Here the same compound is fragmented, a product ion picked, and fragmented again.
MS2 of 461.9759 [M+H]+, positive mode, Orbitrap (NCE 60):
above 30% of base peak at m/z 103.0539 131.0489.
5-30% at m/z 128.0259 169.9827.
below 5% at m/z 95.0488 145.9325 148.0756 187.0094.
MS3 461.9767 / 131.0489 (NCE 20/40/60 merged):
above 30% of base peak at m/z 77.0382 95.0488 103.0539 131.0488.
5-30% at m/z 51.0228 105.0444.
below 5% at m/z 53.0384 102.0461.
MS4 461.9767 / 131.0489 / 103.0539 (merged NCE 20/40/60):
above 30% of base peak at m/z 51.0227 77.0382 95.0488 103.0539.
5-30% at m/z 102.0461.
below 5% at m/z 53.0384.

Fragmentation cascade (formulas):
C18H16Cl4N3OS+, minus C9H9Cl4N3S gives C9H7O+, minus CO gives C8H7+
Q: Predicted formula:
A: C18H15Cl4N3OS
Q: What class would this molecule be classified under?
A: Cinnamic acids and derivatives / Cinnamic acid amides
Q: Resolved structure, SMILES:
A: O=C(C=Cc1ccccc1)NC(NC(=S)Nc1ccc(Cl)cc1)C(Cl)(Cl)Cl
